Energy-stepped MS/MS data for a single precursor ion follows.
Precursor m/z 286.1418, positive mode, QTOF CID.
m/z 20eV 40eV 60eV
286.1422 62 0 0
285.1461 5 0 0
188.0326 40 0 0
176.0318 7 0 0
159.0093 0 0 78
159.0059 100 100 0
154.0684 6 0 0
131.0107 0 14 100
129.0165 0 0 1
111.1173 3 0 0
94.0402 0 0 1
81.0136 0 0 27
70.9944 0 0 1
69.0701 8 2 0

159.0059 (C7H2F3O+) is most intense at low collision energy but is overtaken by 131.0107 (C6H2F3+) at high collision energy.
Adduct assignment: [M+H-H2O]+
Annotate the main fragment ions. 188.0326 C8H5F3NO+; 159.0059 C7H2F3O+; 131.0107 C6H2F3+
What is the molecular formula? C15H20F3NO2
Which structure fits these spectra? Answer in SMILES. c1(F)cc(C(=O)NCC(CCO)CC(C)C)cc(F)c1F
Chemical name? 3,4,5-trifluoro-N-[4-hydroxy-2-(2-methylpropyl)butyl]benzamide
